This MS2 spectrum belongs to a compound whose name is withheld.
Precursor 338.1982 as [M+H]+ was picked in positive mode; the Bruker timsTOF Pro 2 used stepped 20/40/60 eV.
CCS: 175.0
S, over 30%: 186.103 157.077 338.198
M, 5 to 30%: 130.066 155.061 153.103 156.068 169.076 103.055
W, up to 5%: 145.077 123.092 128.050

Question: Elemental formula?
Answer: C19H23N5O
Question: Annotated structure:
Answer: Cn1nccc1C1OCCC1CNCc1ccccc1-n1ccnc1
